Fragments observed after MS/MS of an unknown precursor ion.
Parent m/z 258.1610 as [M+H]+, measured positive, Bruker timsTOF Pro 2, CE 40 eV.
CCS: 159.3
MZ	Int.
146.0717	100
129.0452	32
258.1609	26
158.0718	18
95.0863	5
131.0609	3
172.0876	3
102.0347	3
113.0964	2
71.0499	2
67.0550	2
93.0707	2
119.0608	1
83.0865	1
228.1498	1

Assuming [M+H]+, subtracting the adduct gives 258.1610 - 1.0073 = 257.1537 Da for the neutral.
Within 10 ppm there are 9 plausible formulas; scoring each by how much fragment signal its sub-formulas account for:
C12H20FN3O2 -0.9 ppm, 1%
C13H24NO2P -2.9 ppm, 2%
C15H19N3O +3.5 ppm, 92%
C14H24ClNO -3.6 ppm, 1%
C8H16FN9 +9.5 ppm, 13%
C15H19N3O accounts for m/z 228.1498 as C14H18N3+, something the runner-up C8H16FN9 cannot do.
In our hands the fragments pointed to C15H19N3O: +3.5 ppm, RDBE 8.
Can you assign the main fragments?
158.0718 C9H8N3+, loss of C6H12O
146.0717 C8H8N3+, loss of C7H12O
131.0609 C8H7N2+, loss of C7H13NO
129.0452 C8H5N2+, loss of C7H15NO
95.0863 C7H11+, loss of C8H9N3O
Substructure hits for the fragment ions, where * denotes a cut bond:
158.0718 *CNc1ncnc2ccccc12
146.0717 *Nc1ncnc2ccccc12
131.0609 *c1ncnc2ccccc12
129.0452 *c1ncnc2ccccc12
Correct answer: c1(NCCCC2CCOC2)ncnc2ccccc12 with formula C15H19N3O
